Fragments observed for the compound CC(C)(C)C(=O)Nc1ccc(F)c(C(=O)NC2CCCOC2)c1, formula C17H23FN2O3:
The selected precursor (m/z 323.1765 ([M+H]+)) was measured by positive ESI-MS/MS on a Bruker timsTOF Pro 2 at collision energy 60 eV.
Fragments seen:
(222.093, 100)[C12H13FNO2+] (110.040, 80)[C6H5FN+] (138.035, 72)[C7H5FNO+] (83.029, 56) (139.019, 48) (111.024, 32) (164.050, 21)[C9H7FNO+] (179.075, 11)[C10H10FNO+] (90.034, 10)[C6H4N+] (112.056, 5)[C6H7FN+] (178.067, 5)[C10H9FNO+] (146.041, 5)[C9H5FN+]
Ion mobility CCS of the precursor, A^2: 184.2
